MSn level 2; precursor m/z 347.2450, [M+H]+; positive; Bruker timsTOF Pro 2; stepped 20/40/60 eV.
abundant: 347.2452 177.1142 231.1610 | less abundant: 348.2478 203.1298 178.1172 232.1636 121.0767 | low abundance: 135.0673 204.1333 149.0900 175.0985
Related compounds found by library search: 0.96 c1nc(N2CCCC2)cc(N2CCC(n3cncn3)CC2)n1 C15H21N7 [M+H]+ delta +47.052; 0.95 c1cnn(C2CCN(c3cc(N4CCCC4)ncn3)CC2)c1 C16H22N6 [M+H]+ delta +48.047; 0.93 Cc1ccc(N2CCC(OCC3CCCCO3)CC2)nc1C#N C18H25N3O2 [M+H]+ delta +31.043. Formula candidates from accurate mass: C12H30N10S (+0.5 ppm), C19H30N4O2 (+2.4 ppm), C12H27FN10O (+6.9 ppm), C16H34N4O2S (-7.3 ppm); 16 CHNOPSFCl formulas within 10 ppm. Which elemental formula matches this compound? C19H30N4O2. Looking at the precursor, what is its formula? C19H31N4O2+. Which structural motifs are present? piperidine; pyrrolidine; pyrimidine. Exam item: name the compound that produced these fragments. 4-{4-[(oxan-2-yl)methoxy]piperidin-1-yl}-6-(pyrrolidin-1-yl)pyrimidine. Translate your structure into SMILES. c1nc(N2CCCC2)cc(N2CCC(OCC3CCCCO3)CC2)n1.
